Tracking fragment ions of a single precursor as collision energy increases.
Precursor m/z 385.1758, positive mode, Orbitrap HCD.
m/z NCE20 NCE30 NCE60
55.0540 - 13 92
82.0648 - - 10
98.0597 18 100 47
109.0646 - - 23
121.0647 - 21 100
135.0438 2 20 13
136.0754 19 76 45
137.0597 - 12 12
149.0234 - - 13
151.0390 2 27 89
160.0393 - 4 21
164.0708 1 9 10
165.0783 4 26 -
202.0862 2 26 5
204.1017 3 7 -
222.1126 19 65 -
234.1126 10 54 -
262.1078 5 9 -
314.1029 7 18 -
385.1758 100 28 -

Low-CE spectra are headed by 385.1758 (C21H25N2O5+); high-CE spectra are headed by 121.0647 (C8H9O+).
Question: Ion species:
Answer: [M+H]+
Question: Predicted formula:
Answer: C21H24N2O5
Question: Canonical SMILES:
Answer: COc1ccc(NC(=O)COc2ccc(C(=O)N3CCCC3)cc2OC)cc1
